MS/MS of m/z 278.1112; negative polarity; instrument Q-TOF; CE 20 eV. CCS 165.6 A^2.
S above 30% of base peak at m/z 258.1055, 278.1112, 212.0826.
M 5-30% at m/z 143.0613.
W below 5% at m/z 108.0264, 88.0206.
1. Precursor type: [M-H]-
2. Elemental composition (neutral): C14H15F2N3O
3. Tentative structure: CC(F)(F)C(=O)NCCNc1ccc2ccccc2n1
